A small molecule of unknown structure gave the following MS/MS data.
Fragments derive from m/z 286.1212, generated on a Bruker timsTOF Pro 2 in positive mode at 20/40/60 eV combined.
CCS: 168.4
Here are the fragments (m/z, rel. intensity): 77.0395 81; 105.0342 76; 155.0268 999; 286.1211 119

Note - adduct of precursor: [M+H]+
Neutral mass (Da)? 285.1132
Precursor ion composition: C14H21ClNO3+
Top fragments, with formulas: 155.0268 C8H8ClO+; 105.0342 C7H5O+; 77.0395 C6H5+
The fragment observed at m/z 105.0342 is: C7H5O+
Which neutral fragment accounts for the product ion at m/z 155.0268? C6H13NO2
Diagnostic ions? 77.0395 = phenyl
Give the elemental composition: C14H20ClNO3
Calculate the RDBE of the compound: 5
Which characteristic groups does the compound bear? alcohol; methoxy; tertiary amine; benzene ring; piperidine; aryl chloride
Propose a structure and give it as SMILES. COc1ccc(CN2CCC(O)C(CO)C2)cc1Cl
